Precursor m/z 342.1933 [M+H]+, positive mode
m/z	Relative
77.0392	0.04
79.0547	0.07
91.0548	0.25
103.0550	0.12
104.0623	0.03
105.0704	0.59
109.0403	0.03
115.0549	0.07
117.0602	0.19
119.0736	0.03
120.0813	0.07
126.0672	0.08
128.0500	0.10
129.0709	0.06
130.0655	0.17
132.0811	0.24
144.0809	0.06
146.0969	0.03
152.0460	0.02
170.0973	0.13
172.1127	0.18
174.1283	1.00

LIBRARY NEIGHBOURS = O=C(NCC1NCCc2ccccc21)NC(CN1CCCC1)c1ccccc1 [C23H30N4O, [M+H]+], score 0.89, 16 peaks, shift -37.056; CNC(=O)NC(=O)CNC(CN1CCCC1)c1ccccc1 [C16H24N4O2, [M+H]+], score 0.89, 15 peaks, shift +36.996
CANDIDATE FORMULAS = C13H26F3N5S (-0.2 ppm), C12H29Cl2N7 (-0.4 ppm), C18H23N5O2 (+2.5 ppm), C18H31NOS2 (+3.9 ppm), C15H27N5O2S (-7.4 ppm); 32 CHNOPSFCl formulas within 10 ppm
FORMULA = C18H23N5O2
FRAGMENTS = 174.1283 C12H16N+, 172.1127 C12H14N+, 170.0973 C12H12N+, 132.0811 C9H10N+, 130.0655 C9H8N+, 105.0704 C8H9+, 103.0550 C8H7+, 91.0548 C7H7+
DIAGNOSTIC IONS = 91.0548 = benzyl/tropylium
GROUPS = tertiary amine; urea; benzene ring; pyrrolidine
SMILES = Cn1ccnc(NC(=O)NC(CN2CCCC2)c2ccccc2)c1=O
INSTRUMENT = Bruker timsTOF Pro 2
COLLISION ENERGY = 60 eV
CCS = 183.7
